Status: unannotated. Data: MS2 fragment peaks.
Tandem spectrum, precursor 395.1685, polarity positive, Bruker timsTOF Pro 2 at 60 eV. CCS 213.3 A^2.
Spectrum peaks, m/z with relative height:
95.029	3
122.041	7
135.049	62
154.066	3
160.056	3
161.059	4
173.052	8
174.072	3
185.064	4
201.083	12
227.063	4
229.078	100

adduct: [M+H]+
neutral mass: 394.1605
precursor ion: C22H21F2N4O+
fragments: 229.078 C13H10FN2O+, 201.083 C12H10FN2+, 122.041 C7H5FN+
formula: C22H20F2N4O
rdbe: 14
groups: amide; secondary amine; benzene ring; pyrazole; aryl fluoride
smiles: O=C(Nc1ccc2c(c1F)CCNC2)c1nn(-c2ccccc2F)c2c1CCC2
